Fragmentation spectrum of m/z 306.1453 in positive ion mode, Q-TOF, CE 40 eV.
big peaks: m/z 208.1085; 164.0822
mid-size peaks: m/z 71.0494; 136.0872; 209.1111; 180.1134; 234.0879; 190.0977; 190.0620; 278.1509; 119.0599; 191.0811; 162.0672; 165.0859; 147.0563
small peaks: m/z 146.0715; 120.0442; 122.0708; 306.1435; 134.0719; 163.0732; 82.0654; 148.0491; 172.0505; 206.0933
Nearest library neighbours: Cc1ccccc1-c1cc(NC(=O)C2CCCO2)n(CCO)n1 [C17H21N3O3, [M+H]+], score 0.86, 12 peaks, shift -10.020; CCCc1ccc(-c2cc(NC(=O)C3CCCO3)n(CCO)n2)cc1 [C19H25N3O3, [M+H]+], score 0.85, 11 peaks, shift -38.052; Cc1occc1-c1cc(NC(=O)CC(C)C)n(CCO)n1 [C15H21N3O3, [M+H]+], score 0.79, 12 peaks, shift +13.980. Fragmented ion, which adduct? [M+H]+. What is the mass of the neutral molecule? 305.1376. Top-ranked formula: C15H19N3O4. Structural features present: amide, alcohol, furan, pyrazole. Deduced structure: o1ccc(-c2cc(NC(=O)C3CCCO3)n(CCO)n2)c1C. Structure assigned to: N-[1-(2-hydroxyethyl)-3-(2-methylfuran-3-yl)-1H-pyrazol-5-yl]oxolane-2-carboxamide.
